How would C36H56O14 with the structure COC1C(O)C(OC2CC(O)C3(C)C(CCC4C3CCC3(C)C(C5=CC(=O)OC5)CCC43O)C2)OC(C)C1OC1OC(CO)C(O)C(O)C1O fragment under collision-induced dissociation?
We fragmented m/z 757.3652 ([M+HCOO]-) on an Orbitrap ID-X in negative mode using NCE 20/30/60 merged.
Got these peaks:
(71.0135 65%) (C3H3O2-); (73.0292 21%) (C3H5O2-); (85.0291 32%) (C4H5O2-); (101.0241 49%) (C4H5O3-); (113.0243 48%) (C5H5O3-); (127.0398 91%) (C6H7O3-); (161.0451 100%) (C6H9O5-); (389.2328 47%) (C23H33O5-)
